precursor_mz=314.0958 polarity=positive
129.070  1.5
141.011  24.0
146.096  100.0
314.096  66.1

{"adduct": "[M+H]+", "formula": "C16H15N3O2S", "fragments": "146.096 C10H12N+; 141.011 C5H5N2OS+", "smiles": "Cc1cc(N2C(=O)C3CCC(c4ccccc4)N3C2=O)sn1", "name": "(5S,7aS)-2-(3-methyl-1,2-thiazol-5-yl)-5-phenyl-hexahydro-1H-pyrrolo[1,2-c]imidazole-1,3-dione", "instrument": "Orbitrap ID-X", "collision_energy": "NCE 20%"}
